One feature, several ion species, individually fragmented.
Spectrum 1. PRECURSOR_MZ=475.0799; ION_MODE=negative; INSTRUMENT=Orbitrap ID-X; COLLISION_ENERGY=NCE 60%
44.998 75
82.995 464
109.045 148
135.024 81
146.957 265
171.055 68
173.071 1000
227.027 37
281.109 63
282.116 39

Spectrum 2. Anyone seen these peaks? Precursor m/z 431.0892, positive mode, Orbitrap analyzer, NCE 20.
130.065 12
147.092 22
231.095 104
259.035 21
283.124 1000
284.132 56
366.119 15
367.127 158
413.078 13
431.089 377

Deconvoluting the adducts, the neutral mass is 430.0817 from 475.0799 as [M+HCOO]-; 430.0819 from 431.0892 as [M+H]+.
Elemental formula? C21H19FN2O3S2
Which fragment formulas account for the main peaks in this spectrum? from the [M+H]+ precursor, 284.132 C17H17FN2O+, 283.124 C17H16FN2O+
Tentative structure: O=C(Cc1ccc(F)cc1)Nc1ccc2c(c1)N(S(=O)(=O)c1cccs1)CCC2
